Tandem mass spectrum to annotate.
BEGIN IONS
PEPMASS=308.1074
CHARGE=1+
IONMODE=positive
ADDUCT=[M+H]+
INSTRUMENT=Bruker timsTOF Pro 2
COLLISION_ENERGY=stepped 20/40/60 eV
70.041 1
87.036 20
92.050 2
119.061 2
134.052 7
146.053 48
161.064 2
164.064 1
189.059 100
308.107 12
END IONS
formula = C12H11F2N7O
smiles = O=c1n(Cc2ncnn2CC(F)F)nnn1-c1ccccc1
